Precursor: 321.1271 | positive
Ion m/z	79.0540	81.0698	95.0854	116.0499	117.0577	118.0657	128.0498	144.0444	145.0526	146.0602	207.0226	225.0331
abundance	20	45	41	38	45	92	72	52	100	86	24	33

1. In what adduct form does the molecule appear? [M+H]+
2. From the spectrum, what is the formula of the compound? C16H20N2O3S
3. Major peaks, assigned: 146.0602 C9H8NO+, 145.0526 C9H7NO+, 144.0444 C9H6NO+, 128.0498 C9H6N+, 118.0657 C8H8N+, 117.0577 C8H7N+, 95.0854 C7H11+, 81.0698 C6H9+
4. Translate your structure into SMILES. C1CCC=C(CC(=O)N2CCc3ccc(S(N)(=O)=O)cc32)C1
5. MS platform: Bruker timsTOF Pro 2
6. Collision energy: 40 eV
7. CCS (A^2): 180.0
